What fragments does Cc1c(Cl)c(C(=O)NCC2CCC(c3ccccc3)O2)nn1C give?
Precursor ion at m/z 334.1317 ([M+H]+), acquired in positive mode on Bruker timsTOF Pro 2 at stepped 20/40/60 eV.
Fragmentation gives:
m/z (Th): 87.9955; 91.0552; 115.0550; 117.0707; 127.0552; 128.0630; 143.0862; 157.0171; 186.0435; 212.0594; 316.1220; 334.1324
Rel. Int.: 2.0; 4.7; 9.3; 16.6; 5.2; 30.3; 30.2; 100.0; 5.9; 3.6; 38.9; 26.7
label: -; C7H7+; C9H7+; C9H9+; C10H7+; C10H8+; C11H11+; C6H6ClN2O+; C7H9ClN3O+; C9H11ClN3O+; C17H19ClN3O+; C17H21ClN3O2+
